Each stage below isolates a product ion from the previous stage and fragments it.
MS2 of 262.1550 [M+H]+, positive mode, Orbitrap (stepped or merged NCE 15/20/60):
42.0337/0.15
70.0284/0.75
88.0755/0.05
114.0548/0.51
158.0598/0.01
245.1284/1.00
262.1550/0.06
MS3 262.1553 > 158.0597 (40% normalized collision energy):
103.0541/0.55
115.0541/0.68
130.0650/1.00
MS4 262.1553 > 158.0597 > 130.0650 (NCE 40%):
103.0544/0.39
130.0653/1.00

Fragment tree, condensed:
C14H20N3O2+ -(C4H12N2O)-> C10H8NO+ -(CO)-> C9H8N+
Give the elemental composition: C14H19N3O2
Proposed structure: NC1c2ccccc2CC1NC(=O)N1CCOCC1
